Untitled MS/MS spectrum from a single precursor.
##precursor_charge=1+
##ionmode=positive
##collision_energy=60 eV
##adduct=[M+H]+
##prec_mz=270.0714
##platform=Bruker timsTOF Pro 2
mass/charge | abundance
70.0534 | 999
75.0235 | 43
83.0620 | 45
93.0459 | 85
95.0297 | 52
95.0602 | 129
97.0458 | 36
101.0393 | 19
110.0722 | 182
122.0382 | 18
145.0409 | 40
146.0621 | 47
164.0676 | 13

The [M+H]+ assignment implies a neutral mass of 270.0714 - 1.0073 = 269.0641 Da.
Of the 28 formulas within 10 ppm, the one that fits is C11H12FN3O2S (+2.6 ppm, RDBE 7).
Proposed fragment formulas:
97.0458 C6H6F+, loss of C5H7N3O2S
95.0602 C5H7N2+, loss of C6H6FNO2S
95.0297 C6H4F+, loss of C5H9N3O2S
83.0620 C4H7N2+, loss of C7H6FNO2S
Fragment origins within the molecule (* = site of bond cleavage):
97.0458 *c1cccc(F)c1
95.0602 *c1c(C)n[nH]c1C
95.0297 *c1cccc(F)c1
The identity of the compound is Cc1n[nH]c(C)c1NS(=O)(=O)c1cccc(F)c1, formula C11H12FN3O2S.
